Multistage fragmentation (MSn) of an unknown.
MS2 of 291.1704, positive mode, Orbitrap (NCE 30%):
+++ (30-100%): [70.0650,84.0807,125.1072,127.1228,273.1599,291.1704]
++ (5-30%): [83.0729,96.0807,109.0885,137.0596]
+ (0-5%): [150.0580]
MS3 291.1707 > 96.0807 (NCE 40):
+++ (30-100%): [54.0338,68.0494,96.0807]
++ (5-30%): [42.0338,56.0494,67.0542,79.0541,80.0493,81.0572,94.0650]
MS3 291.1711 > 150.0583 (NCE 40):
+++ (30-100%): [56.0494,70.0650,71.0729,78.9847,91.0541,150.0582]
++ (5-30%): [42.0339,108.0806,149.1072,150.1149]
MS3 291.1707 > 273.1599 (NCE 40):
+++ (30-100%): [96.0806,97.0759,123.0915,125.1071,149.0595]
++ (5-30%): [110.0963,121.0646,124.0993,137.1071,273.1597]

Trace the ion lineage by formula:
C16H23N2O3+ -(C10H13NO3)-> C6H10N+
C16H23N2O3+ -(H2O)-> C16H21N2O2+
ADDUCT	[M+H]+
FORMULA	C16H22N2O3
SMILES	COc1ccc(OCC(=O)N2CCN3CCCC3C2)cc1
